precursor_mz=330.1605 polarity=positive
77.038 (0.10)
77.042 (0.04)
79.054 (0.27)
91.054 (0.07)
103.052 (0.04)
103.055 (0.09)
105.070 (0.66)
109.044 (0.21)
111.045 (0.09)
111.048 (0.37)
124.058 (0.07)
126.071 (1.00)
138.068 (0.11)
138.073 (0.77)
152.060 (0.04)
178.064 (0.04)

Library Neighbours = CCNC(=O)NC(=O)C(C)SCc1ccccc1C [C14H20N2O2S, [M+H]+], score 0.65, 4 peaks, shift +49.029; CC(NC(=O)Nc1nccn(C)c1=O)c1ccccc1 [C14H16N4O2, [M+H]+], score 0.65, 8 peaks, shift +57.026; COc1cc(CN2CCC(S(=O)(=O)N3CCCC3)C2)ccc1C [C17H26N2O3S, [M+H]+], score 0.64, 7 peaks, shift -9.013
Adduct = [M+H]+
Formula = C18H20FN3O2
Fragments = 138.073 C8H9FN+, 126.071 C7H9FN+, 105.070 C8H9+
Diagnostic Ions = 109.044 = fluorobenzyl; 91.054 = benzyl/tropylium; 77.038 = phenyl
Groups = amide; urea; benzene ring; aryl fluoride
Smiles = Cc1ccc(CNC(=O)NCC(=O)Nc2cc(F)ccc2C)cc1
Instrument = Bruker timsTOF Pro 2
Collision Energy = 60 eV
Ccs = 249.6
